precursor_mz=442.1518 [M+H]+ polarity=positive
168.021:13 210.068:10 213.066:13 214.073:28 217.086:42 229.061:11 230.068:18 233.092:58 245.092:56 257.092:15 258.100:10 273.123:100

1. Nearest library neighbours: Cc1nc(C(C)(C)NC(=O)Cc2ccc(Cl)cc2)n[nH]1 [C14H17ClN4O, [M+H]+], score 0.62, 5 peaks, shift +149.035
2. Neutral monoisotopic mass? 441.1455
3. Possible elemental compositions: C13H21F6N5O5 (-0.4 ppm), C25H15N9 (-1.2 ppm), C23H24ClN3O4 (-2.3 ppm); 109 CHNOPSFCl formulas within 5 ppm
4. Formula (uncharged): C23H24ClN3O4
5. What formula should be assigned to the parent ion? C23H25ClN3O4+
6. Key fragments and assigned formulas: 273.123 C15H17N2O3+, 245.092 C13H13N2O3+, 233.092 C12H13N2O3+
7. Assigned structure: COc1cc(-c2ccc(=O)n(CCCC(=O)Nc3cccc(Cl)c3C)n2)ccc1OC
8. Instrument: Orbitrap ID-X
9. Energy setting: 60% (normalized)
